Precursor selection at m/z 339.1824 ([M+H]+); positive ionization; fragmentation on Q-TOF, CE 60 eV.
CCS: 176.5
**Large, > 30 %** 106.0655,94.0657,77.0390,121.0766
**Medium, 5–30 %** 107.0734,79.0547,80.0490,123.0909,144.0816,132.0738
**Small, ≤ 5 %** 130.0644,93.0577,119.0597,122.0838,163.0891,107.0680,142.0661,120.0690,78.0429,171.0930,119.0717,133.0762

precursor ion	C19H23N4O2+
formula	C19H22N4O2
smiles	Cc1cnccc1CNC(=O)C1CC1C(=O)NCc1ccncc1C
